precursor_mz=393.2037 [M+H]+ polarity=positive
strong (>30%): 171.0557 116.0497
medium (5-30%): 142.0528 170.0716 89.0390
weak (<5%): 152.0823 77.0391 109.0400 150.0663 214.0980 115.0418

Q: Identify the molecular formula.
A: C21H24N6O2
Q: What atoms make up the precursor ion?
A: C21H25N6O2+
Q: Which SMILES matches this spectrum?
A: CCOc1cc(C)nc(N2CCN(C(=O)c3ccn(-c4ccccc4)n3)CC2)n1
Q: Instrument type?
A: Bruker timsTOF Pro 2
Q: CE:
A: 60 eV
Q: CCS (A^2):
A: 190.1
